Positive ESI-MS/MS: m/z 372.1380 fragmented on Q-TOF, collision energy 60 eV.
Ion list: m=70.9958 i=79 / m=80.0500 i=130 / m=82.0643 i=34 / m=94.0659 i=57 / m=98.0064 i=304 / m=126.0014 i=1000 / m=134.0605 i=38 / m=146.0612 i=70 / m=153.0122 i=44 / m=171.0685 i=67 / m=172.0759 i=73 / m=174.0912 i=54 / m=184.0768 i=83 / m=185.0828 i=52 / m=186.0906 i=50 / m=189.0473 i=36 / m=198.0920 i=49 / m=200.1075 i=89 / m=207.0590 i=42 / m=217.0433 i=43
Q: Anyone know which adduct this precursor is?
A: [M+H]+
Q: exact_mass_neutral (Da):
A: 371.1304
Q: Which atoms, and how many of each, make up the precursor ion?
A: C19H22N3O3S+
Q: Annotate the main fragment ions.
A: 200.1075 C13H14NO+; 184.0768 C12H10NO+; 126.0014 C5H4NOS+; 98.0064 C4H4NS+; 80.0500 C5H6N+
Q: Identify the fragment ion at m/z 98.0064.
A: C4H4NS+
Q: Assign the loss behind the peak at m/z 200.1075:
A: C6H8N2O2S
Q: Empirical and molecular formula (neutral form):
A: C19H21N3O3S
Q: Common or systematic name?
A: 2-{1-[4-(methoxymethyl)-1,3-thiazole-5-carbonyl]piperidin-4-yl}-7-methyl-1,3-benzoxazole
Q: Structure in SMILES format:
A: COCc1ncsc1C(=O)N1CCC(c2nc3cccc(C)c3o2)CC1
